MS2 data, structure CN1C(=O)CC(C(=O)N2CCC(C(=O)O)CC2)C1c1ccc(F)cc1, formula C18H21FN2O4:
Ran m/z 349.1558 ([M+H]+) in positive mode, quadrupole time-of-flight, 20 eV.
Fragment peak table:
30-100%: 138.0721 [C8H9FN+]
5-30%: 156.0662; 212.0912 [C10H14NO4+]; 220.0764 [C12H11FNO2+]; 236.1081 [C13H15FNO2+]; 349.1556 [C18H22FN2O4+]
0-5%: 128.0722 [C6H10NO2+]; 194.0967
